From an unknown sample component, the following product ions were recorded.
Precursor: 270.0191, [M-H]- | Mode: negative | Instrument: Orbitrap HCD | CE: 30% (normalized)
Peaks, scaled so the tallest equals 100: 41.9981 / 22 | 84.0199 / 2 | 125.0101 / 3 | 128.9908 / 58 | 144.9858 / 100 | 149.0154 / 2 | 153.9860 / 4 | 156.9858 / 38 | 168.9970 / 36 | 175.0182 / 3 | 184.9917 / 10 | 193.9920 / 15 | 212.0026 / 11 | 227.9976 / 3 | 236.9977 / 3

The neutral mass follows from [M-H]- as 270.0191 + 1.0073 = 271.0264 Da.
Mass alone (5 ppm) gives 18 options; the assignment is C9H7ClFN5O2, error -3.2 ppm, RDBE 8.
Reading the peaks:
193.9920 C8H2ClFN3-, loss of CH4N2O2
184.9917 C7H3ClFN2O-, loss of C2H3N3O
168.9970 C7H3ClFN2-, loss of C2H3N3O2
128.9908 C6H3ClF-, loss of C3H3N5O2
41.9981 CNO-, loss of C8H6ClFN4O
Fragments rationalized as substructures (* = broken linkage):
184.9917 *C(=Nc1ccc(F)c(Cl)c1)NO
168.9970 *NC(*)=Nc1ccc(F)c(Cl)c1
128.9908 *c1ccc(F)c(Cl)c1
Class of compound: Halobenzenes
Structure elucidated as Nc1nonc1C(=Nc1ccc(F)c(Cl)c1)NO; its formula is C9H7ClFN5O2.
Other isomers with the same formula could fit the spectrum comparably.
